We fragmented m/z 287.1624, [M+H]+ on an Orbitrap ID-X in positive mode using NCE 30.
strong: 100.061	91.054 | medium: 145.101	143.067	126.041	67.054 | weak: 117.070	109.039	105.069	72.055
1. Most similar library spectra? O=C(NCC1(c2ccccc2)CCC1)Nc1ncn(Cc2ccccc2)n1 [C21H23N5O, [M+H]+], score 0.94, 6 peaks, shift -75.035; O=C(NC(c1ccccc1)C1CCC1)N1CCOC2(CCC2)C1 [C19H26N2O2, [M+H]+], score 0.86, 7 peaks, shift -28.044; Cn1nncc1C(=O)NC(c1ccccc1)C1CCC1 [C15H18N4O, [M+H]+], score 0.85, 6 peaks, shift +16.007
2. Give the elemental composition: C14H18N6O
3. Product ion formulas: 143.067 C3H7N6O+, 100.061 C2H6N5+, 91.054 C7H7+
4. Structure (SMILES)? Cn1nnc(NC(=O)NCC2CC(c3ccccc3)C2)n1
